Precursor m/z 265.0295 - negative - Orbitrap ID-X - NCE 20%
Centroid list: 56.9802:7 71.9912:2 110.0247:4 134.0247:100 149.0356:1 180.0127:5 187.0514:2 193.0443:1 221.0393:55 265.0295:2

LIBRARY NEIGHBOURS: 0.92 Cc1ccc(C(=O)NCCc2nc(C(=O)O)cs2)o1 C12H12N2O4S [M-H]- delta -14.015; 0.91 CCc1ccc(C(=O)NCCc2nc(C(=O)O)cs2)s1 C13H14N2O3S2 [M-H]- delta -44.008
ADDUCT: [M-H]-
FORMULA: C11H10N2O4S
SMILES: O=C(O)c1csc(CCNC(=O)c2ccco2)n1
